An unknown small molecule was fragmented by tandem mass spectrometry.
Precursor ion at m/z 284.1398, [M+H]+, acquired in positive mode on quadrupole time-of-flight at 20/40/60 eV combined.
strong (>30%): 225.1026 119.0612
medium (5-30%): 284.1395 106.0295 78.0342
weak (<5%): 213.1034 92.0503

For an [M+H]+ ion, the uncharged species has mass 284.1398 - 1.0073 = 283.1325 Da.
Formula: C16H17N3O2, +1.6 ppm, RDBE 10 (one of 21 candidates at 10 ppm).
Fragments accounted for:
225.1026 C14H13N2O+, loss of C2H5NO
213.1034 C13H13N2O+, loss of C3H5NO
119.0612 C7H7N2+, loss of C9H11NO2
106.0295 C6H4NO+, loss of C10H14N2O
78.0342 C5H4N+, loss of C11H14N2O2
Substructures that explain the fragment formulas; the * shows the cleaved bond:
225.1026 *Cc1ccc(N(C)C(=O)c2ccncc2)cc1
213.1034 *c1ccc(N(C)C(=O)c2ccncc2)cc1
106.0295 *C(=O)c1ccncc1
78.0342 *c1ccncc1
What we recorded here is N-[4-(acetamidomethyl)phenyl]-N-methylpyridine-4-carboxamide, with formula C16H17N3O2 and SMILES CC(=O)NCc1ccc(N(C)C(=O)c2ccncc2)cc1.
